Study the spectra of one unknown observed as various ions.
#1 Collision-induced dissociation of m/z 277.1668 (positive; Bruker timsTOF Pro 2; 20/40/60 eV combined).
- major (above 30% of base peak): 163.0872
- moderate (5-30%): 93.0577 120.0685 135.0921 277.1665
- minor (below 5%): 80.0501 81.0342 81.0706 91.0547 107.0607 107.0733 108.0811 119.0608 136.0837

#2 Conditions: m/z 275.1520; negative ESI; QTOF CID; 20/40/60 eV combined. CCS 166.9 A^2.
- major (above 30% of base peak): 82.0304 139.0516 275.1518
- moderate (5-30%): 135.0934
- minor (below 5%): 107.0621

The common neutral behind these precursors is 276.1595 from 277.1668 as [M+H]+, 276.1593 from 275.1520 as [M-H]-.
- Elemental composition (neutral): C14H20N4O2
- Which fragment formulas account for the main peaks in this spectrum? from the [M-H]- precursor, 139.0516 C6H7N2O2-, 135.0934 C8H11N2-, 82.0304 C4H4NO-
- Proper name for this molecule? 4,6-diethyl-N-[(5-oxopyrrolidin-3-yl)methyl]pyrimidine-5-carboxamide
- SMILES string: CCc1ncnc(CC)c1C(=O)NCC1CNC(=O)C1
